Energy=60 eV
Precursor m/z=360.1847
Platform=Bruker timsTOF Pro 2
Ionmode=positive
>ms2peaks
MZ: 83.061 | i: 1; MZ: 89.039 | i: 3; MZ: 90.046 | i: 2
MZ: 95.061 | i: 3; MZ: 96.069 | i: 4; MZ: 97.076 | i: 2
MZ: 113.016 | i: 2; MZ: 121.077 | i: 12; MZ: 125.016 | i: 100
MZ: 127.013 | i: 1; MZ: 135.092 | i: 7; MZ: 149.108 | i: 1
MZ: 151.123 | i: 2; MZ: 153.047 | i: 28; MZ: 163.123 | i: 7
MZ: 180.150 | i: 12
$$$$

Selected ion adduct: [M+H]+
What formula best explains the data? C20H26ClN3O
What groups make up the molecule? amide; benzene ring; piperidine; imidazole; aryl chloride
SMILES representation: Cn1ccnc1CC1CCCN(C(=O)C(C)(C)c2cccc(Cl)c2)C1
Proposed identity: 2-(3-chlorophenyl)-2-methyl-1-{3-[(1-methyl-1H-imidazol-2-yl)methyl]piperidin-1-yl}propan-1-one
